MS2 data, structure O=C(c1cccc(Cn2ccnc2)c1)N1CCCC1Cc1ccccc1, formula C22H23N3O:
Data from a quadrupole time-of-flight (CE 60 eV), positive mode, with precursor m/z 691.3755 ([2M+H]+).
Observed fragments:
118.0414:2 119.0497:6 166.0781:2 181.1019:29 185.0720:13 209.0972:100 278.1544:8 346.1924:66
CCS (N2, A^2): 258.1
